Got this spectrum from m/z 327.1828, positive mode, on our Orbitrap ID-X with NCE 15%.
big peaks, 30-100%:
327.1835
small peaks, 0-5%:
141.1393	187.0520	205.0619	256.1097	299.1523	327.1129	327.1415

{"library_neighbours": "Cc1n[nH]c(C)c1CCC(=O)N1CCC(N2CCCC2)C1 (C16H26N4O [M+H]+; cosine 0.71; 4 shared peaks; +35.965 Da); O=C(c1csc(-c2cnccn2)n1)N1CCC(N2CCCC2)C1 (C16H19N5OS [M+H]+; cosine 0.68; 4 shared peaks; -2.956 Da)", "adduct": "[M+H]+", "neutral_mass": "326.1743", "candidate_formulas": "C13H25F3N4S (+1.0 ppm), C14H30O6S (-2.4 ppm), C18H22N4O2 (+3.8 ppm); 15 CHNOPSFCl formulas within 5 ppm", "formula": "C18H22N4O2", "fragments": "299.1523 C16H19N4O2+; 256.1097 C14H14N3O2+; 187.0520 C10H7N2O2+", "neutral_losses": "C2H4 (ethylene) to 299.1523; C4H9N (pyrrolidine) to 256.1097", "smiles": "Cc1ccc2c(=O)c(C(=O)N3CCC(N4CCCC4)C3)c[nH]c2n1"}
